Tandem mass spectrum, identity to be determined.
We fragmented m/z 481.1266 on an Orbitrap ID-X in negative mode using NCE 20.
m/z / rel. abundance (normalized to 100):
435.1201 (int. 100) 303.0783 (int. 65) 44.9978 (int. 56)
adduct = [M+HCOO]-
neutral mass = 436.1289
precursor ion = C23H26ClO9-
fragments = 435.1201 C22H24ClO7-; 303.0783 C17H16ClO3-
neutral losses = CH2O2 (formic acid from the adduct) to 435.1201
formula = C22H25ClO7
rdbe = 10
class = Benzenoids > Benzene and substituted derivatives > Diphenylmethanes
groups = alcohol, benzene ring, aryl chloride
smiles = CCOc1ccc(Cc2cc(C34OCC(CO)(O3)C(O)C(O)C4O)ccc2Cl)cc1
name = Ertugliflozin
